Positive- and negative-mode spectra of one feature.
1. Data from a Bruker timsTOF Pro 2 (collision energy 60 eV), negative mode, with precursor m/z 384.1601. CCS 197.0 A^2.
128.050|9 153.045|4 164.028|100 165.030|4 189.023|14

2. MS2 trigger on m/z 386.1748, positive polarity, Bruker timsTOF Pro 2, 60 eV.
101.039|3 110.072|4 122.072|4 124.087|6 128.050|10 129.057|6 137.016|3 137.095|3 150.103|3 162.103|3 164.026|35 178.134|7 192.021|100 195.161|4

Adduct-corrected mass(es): 385.1674 from 384.1601 as [M-H]-; 385.1675 from 386.1748 as [M+H]+.
MolecularFormula: C20H24ClN5O. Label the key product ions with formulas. from the [M-H]- precursor, 189.023 C10H6ClN2-; 164.028 C9H7ClN-; 153.045 C10H5N2-; 128.050 C9H6N-. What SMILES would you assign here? Cc1cc(N2CCCC(NC(=O)c3c(C)[nH]c4ccc(Cl)cc34)C2)n(C)n1.
